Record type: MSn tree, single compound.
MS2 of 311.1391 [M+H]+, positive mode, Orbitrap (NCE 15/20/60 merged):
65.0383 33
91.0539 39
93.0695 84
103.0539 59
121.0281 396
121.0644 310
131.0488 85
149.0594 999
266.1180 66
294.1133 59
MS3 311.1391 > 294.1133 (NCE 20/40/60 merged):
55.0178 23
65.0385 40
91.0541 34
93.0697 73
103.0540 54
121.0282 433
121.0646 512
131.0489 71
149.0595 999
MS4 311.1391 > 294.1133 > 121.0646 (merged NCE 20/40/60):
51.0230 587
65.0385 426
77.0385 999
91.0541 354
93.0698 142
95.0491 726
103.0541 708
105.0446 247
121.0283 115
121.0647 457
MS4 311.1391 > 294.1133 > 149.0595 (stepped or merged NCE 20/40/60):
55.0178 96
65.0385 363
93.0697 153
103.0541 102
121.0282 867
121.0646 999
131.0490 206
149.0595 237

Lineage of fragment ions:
C18H19N2O3+ -(H3N)-> C18H16NO3+ -(C10H7NO2)-> C8H9O+
C18H19N2O3+ -(H3N)-> C18H16NO3+ -(C9H7NO)-> C9H9O2+
Formula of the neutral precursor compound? C18H18N2O3
What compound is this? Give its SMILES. CCOc1ccccc1C(=O)N1c2ccccc2CC1C(N)=O
What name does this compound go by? 1-(2-ethoxybenzoyl)indoline-2-carboxamide
